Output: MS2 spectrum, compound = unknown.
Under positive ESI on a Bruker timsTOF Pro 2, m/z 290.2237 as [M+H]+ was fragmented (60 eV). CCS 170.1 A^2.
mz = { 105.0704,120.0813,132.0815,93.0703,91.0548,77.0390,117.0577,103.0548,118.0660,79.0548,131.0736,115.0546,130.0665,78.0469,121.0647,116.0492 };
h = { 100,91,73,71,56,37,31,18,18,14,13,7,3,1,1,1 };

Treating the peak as [M+H]+ leaves a neutral of 290.2237 - 1.0073 = 289.2164 Da.
Candidates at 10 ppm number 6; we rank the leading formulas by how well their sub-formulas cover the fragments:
C17H27N3O +3.5 ppm, 99%
C10H24FN9 +8.8 ppm, 24%
C14H28FN3O2 -0.5 ppm, 1%
C15H32NO2P -2.2 ppm, 0%
C16H32ClNO -2.8 ppm, 0%
Record: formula C17H27N3O; mass accuracy +3.5 ppm; RDBE 6; chosen by fragment support.
Fragment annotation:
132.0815 C9H10N+, loss of C8H18N2O
120.0813 C8H10N+, loss of C9H18N2O
105.0704 C8H9+, loss of C9H19N3O
93.0703 C7H9+, loss of C10H19N3O
91.0548 C7H7+, loss of C10H21N3O; benzyl/tropylium
Candidate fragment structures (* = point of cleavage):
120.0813 *Cc1ccccc1CN*
105.0704 *Cc1ccccc1C*
So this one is 2-amino-N-({2-[(3,5-dimethylpiperidin-1-yl)methyl]phenyl}methyl)acetamide, C17H27N3O, with SMILES C(c1ccccc1CNC(=O)CN)N1CC(C)CC(C)C1.
